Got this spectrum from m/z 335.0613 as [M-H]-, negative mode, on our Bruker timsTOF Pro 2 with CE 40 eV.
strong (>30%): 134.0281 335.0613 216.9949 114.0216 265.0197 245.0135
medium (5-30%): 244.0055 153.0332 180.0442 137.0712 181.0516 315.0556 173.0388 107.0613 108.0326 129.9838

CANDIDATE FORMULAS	C9H13F5N4O2S (+1.9 ppm), C14H13FN4O3S (-2.0 ppm), C7H16ClF2N6O3P (+2.3 ppm), C10H22Cl2N2O4S (+2.5 ppm), C16H17ClN2O2S (-4.0 ppm); 110 CHNOPSFCl formulas within 10 ppm
FORMULA	C14H13FN4O3S
SMILES	N#Cc1ccc(F)c(NS(=O)(=O)c2cnn(C3CCOC3)c2)c1
